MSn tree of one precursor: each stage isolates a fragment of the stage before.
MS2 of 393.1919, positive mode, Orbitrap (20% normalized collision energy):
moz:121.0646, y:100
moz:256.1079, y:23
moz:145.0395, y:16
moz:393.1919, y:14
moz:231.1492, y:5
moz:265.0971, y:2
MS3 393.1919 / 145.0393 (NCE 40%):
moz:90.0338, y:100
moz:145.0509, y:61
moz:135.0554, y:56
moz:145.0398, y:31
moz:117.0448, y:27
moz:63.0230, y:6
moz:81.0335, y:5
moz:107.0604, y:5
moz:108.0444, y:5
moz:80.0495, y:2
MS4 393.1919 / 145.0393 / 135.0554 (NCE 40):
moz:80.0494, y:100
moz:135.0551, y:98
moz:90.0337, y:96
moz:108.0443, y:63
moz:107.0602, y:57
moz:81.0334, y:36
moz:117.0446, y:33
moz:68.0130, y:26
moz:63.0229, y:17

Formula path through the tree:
C22H25N4O3+, minus C14H20N2O2 gives C8H5N2O+
What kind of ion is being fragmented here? [M+H]+
Predicted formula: C22H24N4O3
Report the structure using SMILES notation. COc1ccccc1CNC(=O)C1CCCN(C(=O)c2ccc3[nH]ncc3c2)C1
